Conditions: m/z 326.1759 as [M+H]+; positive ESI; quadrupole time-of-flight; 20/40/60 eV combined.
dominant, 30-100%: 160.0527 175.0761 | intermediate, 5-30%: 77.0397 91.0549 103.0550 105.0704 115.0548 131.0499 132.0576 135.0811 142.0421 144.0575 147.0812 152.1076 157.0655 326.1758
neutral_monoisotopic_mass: 325.1678. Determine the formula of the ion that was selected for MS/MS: C20H24NO3+. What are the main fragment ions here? 175.0761 C11H11O2+; 160.0527 C10H8O2+; 157.0655 C11H9O+; 152.1076 C9H14NO+; 147.0812 C10H11O+; 135.0811 C9H11O+; 132.0576 C9H8O+; 131.0499 C9H7O+. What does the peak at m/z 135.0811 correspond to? C9H11O+. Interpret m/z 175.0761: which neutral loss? C9H13NO. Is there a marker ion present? 91.0549 = benzyl/tropylium. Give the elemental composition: C20H23NO3. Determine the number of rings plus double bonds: 10. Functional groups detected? amide; methoxy; benzene ring. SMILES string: COc1ccc(C2CC2C(=O)NCCc2ccccc2OC)cc1. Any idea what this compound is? 2-(4-methoxyphenyl)-N-[2-(2-methoxyphenyl)ethyl]cyclopropane-1-carboxamide.
